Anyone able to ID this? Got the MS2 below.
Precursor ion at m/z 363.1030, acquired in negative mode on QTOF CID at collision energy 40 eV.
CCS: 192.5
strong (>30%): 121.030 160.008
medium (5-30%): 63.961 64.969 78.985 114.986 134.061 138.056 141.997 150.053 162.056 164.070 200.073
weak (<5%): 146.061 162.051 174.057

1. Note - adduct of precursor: [M-H]-
2. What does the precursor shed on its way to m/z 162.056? C8H11NO3S
3. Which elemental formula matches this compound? C17H20N2O5S
4. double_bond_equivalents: 9
5. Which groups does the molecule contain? amide; sulfonamide; benzene ring; morpholine; furan
6. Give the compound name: 1-(4-benzoylmorpholin-2-yl)-N-[(furan-2-yl)methyl]methanesulfonamide
7. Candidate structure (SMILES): O=C(c1ccccc1)N1CCOC(CS(=O)(=O)NCc2ccco2)C1
